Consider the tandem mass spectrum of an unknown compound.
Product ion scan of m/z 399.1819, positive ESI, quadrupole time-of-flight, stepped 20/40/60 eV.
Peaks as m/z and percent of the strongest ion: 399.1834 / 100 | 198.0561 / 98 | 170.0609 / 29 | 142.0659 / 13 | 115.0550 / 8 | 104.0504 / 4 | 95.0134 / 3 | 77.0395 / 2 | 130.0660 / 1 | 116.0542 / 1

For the [M+H]+ case the neutral comes to 399.1819 - 1.0073 = 398.1746 Da.
formula_candidates=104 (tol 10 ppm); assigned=C24H22N4O2; error=+0.9 ppm; rdbe=16
Assigned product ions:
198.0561 C12H8NO2+, loss of C12H15N3
170.0609 C11H8NO+, loss of C13H15N3O
142.0659 C10H8N+, loss of C14H15N3O2
Structural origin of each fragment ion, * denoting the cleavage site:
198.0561 *C(=O)c1ccc(Oc2ccccc2)nc1
170.0609 *c1ccc(Oc2ccccc2)nc1
Compound: 2-[1-(6-phenoxypyridine-3-carbonyl)piperidin-4-yl]-1H-1,3-benzodiazole. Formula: C24H22N4O2. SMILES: O=C(c1ccc(Oc2ccccc2)nc1)N1CCC(c2nc3ccccc3[nH]2)CC1.
